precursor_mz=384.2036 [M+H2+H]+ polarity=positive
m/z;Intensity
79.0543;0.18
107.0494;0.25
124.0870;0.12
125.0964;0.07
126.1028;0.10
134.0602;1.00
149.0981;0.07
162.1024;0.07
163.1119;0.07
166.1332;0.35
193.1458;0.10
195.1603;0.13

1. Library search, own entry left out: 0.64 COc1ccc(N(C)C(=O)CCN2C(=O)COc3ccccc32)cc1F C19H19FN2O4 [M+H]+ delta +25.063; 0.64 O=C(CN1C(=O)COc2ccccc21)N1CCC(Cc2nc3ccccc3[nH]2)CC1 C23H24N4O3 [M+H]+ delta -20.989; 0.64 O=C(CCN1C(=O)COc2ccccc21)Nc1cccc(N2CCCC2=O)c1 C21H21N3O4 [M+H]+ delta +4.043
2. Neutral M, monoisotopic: 381.1801
3. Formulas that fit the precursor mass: C17H24FN5O4 (-1.5 ppm), C20H23N5O3 (+1.5 ppm), C17H29F2NO4S (+5.6 ppm), C17H27N5O3S (-7.3 ppm), C20H28FNO3S (+8.6 ppm); 60 CHNOPSFCl formulas within 10 ppm
4. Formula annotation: C20H23N5O3
5. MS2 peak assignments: 134.0602 C8H8NO+; 107.0494 C7H7O+; 79.0543 C6H7+
6. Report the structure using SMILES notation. O=C(CN1C(=O)COc2ccccc21)N1CCCC(c2n[nH]c(C3CC3)n2)C1
7. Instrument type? Bruker timsTOF Pro 2
8. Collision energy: 60 eV
9. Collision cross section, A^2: 187.1
